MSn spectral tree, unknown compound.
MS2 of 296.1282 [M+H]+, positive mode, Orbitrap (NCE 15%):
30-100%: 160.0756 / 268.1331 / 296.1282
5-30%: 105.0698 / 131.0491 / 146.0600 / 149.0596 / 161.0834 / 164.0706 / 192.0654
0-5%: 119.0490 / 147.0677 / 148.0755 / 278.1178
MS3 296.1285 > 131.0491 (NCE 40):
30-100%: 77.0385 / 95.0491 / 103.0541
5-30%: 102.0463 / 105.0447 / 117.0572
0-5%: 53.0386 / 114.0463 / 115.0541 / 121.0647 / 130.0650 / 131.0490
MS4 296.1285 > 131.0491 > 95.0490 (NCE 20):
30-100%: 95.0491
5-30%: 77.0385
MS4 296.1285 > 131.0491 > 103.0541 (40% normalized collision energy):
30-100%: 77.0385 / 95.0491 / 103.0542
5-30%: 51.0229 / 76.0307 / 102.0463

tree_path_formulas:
C18H18NO3+ -(C9H11NO2)-> C9H7O+ -(C3)-> C6H7O+
C18H18NO3+ -(C9H11NO2)-> C9H7O+ -(CO)-> C8H7+
formula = C18H17NO3
smiles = c1ccc2c(c1)CC2C(=O)NCCc1ccc(C(=O)O)cc1
